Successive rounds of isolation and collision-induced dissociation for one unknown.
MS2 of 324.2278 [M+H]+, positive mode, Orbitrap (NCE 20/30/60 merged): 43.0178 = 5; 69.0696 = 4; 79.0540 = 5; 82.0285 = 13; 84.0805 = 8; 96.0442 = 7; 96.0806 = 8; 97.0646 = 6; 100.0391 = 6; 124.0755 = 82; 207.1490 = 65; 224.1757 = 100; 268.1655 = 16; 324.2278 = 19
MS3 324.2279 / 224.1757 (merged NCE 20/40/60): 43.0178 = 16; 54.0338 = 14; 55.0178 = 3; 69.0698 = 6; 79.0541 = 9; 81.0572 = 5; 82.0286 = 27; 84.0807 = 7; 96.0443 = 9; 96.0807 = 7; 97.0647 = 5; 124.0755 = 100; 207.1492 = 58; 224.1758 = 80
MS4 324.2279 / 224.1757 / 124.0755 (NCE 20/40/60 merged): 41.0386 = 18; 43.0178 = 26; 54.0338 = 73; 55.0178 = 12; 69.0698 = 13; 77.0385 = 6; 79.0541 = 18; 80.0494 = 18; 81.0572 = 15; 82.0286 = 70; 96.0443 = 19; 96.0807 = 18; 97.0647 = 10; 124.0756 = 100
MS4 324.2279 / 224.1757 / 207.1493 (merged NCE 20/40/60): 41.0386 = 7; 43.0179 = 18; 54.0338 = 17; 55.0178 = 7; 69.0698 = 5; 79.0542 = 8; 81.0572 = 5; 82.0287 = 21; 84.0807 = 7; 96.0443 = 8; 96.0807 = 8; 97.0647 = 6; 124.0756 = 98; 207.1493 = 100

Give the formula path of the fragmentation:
C17H30N3O3+, minus C5H8O2 gives C12H22N3O+, minus C5H12N2 gives C7H10NO+
C17H30N3O3+, minus C5H8O2 gives C12H22N3O+, minus H3N gives C12H19N2O+
{"formula": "C17H29N3O3", "smiles": "CC(C)c1ocnc1CN1CCC(NC(=O)OC(C)(C)C)CC1", "name": "tert-butyl N-(1-{[5-(propan-2-yl)-1,3-oxazol-4-yl]methyl}piperidin-4-yl)carbamate"}
